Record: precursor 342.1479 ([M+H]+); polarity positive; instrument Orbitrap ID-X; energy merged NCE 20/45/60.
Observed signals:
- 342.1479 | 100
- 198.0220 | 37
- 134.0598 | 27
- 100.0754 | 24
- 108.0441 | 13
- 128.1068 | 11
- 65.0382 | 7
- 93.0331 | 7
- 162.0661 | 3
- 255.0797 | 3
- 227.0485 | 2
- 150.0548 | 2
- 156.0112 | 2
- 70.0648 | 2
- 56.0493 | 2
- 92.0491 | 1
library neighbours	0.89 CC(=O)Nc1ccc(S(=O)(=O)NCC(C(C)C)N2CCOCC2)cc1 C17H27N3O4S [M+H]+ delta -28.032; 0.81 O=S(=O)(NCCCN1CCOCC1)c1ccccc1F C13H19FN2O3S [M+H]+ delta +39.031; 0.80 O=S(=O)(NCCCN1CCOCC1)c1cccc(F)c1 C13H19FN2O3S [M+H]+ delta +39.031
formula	C15H23N3O4S
fragments	198.0220 C8H8NO3S+, 134.0598 C8H8NO+, 128.1068 C7H14NO+, 100.0754 C5H10NO+, 65.0382 C5H5+
smiles	CC(=O)Nc1ccc(S(=O)(=O)NCCCN2CCOCC2)cc1
